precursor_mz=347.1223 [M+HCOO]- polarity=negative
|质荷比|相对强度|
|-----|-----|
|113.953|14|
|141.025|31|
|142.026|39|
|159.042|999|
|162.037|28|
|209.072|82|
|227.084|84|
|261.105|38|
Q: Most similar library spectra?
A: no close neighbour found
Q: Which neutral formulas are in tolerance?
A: C14H17F3N2O2 (-0.4 ppm), C7H17F3N8S (-2.7 ppm), C11H24ClFN2O2S (+3.3 ppm), C17H19FN2S (-4.0 ppm), C13H22ClF3O2 (-6.4 ppm); 38 CHNOPSFCl formulas within 10 ppm
Q: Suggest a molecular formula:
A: C14H17F3N2O2
Q: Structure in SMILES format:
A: COC1CNCC1NC(=O)Cc1ccccc1C(F)(F)F
Q: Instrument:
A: Bruker timsTOF Pro 2
Q: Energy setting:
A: 40 eV
Q: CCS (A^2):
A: 174.2
